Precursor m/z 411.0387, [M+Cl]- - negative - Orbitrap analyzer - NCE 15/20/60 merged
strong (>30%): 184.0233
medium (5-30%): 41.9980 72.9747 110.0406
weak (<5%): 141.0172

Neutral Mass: 376.0693
Formula: C18H14F2N2O3S
Fragments: 184.0233 C8H7FNOS-; 110.0406 C6H5FN-; 72.9747 C2HOS-; 41.9980 CNO-
Name: N-(3-fluorophenyl)-2-[1-(4-fluorophenyl)-2,5-dioxopyrrolidin-3-yl]sulfanylacetamide
Smiles: O=C(CSC1CC(=O)N(c2ccc(F)cc2)C1=O)Nc1cccc(F)c1
